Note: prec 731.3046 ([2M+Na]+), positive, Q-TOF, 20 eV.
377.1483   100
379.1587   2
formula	C20H22N2O4
